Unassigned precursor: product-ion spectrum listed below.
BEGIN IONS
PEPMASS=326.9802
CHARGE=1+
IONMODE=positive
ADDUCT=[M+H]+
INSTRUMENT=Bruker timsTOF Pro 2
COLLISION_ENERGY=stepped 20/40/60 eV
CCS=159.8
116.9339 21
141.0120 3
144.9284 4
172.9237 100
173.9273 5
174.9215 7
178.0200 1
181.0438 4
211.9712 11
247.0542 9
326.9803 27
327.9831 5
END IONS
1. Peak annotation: 247.0542 C12H11N2O2S+; 211.9712 C8H7BrNO+; 181.0438 C8H9N2OS+; 172.9237 C5H2BrO2+; 144.9284 C4H2BrO+; 141.0120 C5H5N2OS+; 116.9339 C3H2Br+
2. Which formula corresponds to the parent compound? C12H11BrN2O2S
3. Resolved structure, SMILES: Cc1csc(N(C(=O)c2ccc(Br)o2)C2CC2)n1
